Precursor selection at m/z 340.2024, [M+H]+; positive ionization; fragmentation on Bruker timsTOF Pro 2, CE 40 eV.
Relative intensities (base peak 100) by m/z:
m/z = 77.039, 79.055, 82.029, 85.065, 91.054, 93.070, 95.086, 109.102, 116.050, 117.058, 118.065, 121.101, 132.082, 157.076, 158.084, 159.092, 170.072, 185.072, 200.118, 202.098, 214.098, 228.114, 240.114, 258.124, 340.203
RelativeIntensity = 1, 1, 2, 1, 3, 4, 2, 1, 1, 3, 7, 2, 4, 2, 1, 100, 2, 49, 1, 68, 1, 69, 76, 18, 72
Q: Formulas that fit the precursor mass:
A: C12H27ClFN7O (+0.5 ppm), C20H25N3O2 (+1.3 ppm), C14H30ClN3O4 (+7.8 ppm); 29 CHNOPSFCl formulas within 10 ppm
Q: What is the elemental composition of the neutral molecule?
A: C20H25N3O2
Q: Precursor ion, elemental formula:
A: C20H26N3O2+
Q: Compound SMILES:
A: Cn1nc(-c2ccccc2)cc1C(=O)NC1CCOC2(CCCC2)C1
